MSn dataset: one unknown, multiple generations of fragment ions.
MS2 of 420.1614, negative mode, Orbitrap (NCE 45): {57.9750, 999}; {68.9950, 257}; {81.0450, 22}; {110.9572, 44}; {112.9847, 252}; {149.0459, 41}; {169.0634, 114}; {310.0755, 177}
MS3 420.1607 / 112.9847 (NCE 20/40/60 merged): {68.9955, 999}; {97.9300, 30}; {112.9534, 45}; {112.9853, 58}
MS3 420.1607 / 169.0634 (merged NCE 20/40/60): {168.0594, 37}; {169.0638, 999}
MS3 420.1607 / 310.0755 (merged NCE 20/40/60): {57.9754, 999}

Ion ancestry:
C21H22N7OS-, minus C6H10N2 gives C15H12N5OS-
ADDUCT: [M-H]-
FORMULA: C21H23N7OS
SMILES: Cn1nccc1C(=O)Nc1c(-c2cccc(C)c2)nc2sc(N3CCCCC3)nn12
